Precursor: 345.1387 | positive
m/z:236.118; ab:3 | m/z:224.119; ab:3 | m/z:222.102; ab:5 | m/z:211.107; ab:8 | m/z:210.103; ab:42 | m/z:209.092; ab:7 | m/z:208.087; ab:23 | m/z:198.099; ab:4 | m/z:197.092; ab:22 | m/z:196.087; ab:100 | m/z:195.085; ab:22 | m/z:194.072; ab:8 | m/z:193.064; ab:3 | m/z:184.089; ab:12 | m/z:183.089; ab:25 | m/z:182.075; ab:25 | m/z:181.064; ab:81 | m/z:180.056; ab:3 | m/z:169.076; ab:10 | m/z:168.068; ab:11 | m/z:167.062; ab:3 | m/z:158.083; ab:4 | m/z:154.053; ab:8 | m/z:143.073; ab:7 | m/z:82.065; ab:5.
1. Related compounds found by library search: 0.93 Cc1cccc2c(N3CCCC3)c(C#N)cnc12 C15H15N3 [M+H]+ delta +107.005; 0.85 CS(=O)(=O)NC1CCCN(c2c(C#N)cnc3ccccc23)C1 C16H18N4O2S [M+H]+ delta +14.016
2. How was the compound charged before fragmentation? [M+H]+
3. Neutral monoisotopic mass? 344.1307
4. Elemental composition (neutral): C17H20N4O2S
5. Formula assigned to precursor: C17H21N4O2S+
6. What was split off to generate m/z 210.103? C4H9NO2S
7. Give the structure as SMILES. Cc1cccc2c(N3CCCN(S(C)(=O)=O)CC3)c(C#N)cnc12
8. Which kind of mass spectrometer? Bruker timsTOF Pro 2
9. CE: 60 eV
10. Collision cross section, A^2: 173.1
